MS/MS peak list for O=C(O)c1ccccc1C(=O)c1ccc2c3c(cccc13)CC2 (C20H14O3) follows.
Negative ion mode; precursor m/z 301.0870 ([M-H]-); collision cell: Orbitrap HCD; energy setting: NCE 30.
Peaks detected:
Strong	229.1026 [C18H13-], 257.0977 [C19H13O-]
Medium	255.0822 [C19H11O-], 256.0899 [C19H12O-]
Weak	301.0875 [C20H13O3-]
